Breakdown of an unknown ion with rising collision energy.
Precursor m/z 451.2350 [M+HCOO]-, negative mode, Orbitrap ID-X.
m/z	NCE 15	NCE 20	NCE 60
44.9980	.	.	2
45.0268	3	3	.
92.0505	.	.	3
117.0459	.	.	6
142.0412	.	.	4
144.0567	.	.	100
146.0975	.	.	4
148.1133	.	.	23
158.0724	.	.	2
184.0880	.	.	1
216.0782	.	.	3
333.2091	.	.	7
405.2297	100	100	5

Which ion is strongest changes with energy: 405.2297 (C24H29N4O2-) at the low end, 144.0567 (C8H6N3-) at the high end.
Fragmentation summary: 405.2297 C24H29N4O2-; 148.1133 C10H14N-; 144.0567 C8H6N3-
Which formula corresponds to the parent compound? C24H30N4O2
Annotated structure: CCCCN(CCCNc1nc(C(=O)OCC)nc2ccccc12)c1ccccc1
What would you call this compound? ethyl 4-({3-[butyl(phenyl)amino]propyl}amino)quinazoline-2-carboxylate
